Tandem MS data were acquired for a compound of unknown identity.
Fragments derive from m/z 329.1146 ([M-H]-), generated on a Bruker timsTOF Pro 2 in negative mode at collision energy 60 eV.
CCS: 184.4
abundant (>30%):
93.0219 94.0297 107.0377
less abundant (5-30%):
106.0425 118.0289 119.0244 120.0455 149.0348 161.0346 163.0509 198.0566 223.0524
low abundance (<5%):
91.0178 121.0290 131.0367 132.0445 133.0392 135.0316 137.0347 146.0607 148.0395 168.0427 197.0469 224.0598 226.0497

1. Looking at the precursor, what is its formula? C17H17N2O5-
2. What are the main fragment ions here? 163.0509 C8H7N2O2-; 119.0244 C6H3N2O-; 107.0377 C6H5NO-; 94.0297 C5H4NO-; 93.0219 C5H3NO-
3. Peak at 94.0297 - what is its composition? C5H4NO-
4. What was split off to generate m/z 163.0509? C9H10O3
5. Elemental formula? C17H18N2O5
6. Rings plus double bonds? 10
7. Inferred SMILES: COCCN(Cc1ccc2c(c1)OCO2)C(=O)c1ccc(O)cn1
